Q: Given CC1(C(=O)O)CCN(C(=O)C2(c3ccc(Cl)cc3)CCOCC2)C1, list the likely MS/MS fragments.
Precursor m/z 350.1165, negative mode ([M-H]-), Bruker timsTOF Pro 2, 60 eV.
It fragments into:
m/z (Th): 129.0713 159.0806 193.0429 175.0317 161.0183 109.0656
Relative intensity: 999 890 420 85 77 44
assignment: [C10H9-] [C11H11O-] [C11H10ClO-] [C11H8Cl-] [C10H6Cl-] -
Ion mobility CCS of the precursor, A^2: 192.5
